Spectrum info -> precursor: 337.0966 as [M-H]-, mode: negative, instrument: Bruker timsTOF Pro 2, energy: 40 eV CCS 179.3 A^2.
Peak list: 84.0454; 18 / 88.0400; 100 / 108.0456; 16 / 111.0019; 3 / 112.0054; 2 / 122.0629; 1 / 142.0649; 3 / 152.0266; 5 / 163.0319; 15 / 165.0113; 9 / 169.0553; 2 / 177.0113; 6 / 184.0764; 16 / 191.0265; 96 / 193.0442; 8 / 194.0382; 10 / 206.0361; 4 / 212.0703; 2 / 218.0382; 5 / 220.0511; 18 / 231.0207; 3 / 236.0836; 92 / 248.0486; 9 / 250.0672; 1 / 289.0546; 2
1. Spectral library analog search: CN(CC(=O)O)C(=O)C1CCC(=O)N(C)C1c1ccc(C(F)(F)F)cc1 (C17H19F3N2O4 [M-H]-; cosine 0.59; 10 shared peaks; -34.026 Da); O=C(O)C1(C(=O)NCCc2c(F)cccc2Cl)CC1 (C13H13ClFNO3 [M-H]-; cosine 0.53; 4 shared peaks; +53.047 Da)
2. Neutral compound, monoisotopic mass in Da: 338.1033
3. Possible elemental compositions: C11H16F2N4O6 (+0.3 ppm), C9H18F4N4O3S (+0.9 ppm), C16H19ClN2O4 (+1.6 ppm); 80 CHNOPSFCl formulas within 10 ppm
4. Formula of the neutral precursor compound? C16H19ClN2O4
5. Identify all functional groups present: carboxylic acid, amide, lactam, benzene ring, aryl chloride
6. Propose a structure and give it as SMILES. CN(CC(=O)O)C(=O)C1CCC(=O)N(C)C1c1cccc(Cl)c1
7. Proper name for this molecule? 2-{1-[2-(3-chlorophenyl)-1-methyl-6-oxopiperidin-3-yl]-N-methylformamido}acetic acid
